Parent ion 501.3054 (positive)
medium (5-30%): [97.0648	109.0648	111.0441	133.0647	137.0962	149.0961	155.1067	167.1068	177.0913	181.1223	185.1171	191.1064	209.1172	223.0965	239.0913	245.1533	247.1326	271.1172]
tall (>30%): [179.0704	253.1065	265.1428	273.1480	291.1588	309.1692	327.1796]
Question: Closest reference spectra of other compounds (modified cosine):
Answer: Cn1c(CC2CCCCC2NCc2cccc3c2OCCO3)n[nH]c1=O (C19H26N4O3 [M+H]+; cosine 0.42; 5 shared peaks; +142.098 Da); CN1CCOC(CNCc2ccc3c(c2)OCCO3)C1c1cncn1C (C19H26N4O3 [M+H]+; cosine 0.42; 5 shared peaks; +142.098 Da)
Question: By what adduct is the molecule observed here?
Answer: [M+H]+
Question: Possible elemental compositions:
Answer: C26H44O9 (-0.8 ppm), C22H44Cl2F2N6 (+1.7 ppm), C27H48O4S2 (-2.6 ppm), C17H38F2N10O5 (-2.7 ppm), C27H46ClFN2OS (-4.4 ppm); 68 CHNOPSFCl formulas within 5 ppm
Question: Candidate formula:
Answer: C26H44O9
Question: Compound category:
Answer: Fatty acids and conjugates
Question: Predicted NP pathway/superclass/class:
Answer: Polyketides / Linear polyketides / Open-chain polyketides
Question: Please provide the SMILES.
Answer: CC(=CC(=O)OCCCCCCCCC(=O)O)CC1OCC(CC2OC2C(C)C(C)O)C(O)C1O
Question: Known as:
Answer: Mupirocin
Question: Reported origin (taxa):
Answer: Pseudomonas fluorescens
Question: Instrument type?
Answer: Orbitrap ID-X
Question: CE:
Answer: 20% (normalized)
